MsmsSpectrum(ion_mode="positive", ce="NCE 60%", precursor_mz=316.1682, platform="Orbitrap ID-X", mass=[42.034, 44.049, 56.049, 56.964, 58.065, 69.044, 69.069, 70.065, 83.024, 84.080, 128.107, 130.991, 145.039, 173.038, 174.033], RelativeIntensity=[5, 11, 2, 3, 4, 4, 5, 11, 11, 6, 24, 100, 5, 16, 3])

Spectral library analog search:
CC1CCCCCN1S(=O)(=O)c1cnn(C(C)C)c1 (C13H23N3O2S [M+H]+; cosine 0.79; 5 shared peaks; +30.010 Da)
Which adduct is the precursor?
[M+H]+
Candidate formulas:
C17H21F4N (-0.3 ppm), C14H25N3O3S (-2.3 ppm), C14H22FN3O4 (+4.7 ppm); 16 CHNOPSFCl formulas within 5 ppm
Composition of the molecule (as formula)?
C14H25N3O3S
What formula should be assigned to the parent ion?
C14H26N3O3S+
Please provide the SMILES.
O1CCCN(S(=O)(=O)c2cnn(C(C)C)c2)CC1C(C)C
Which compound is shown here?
2-(propan-2-yl)-4-{[1-(propan-2-yl)-1H-pyrazol-4-yl]sulfonyl}-1,4-oxazepane
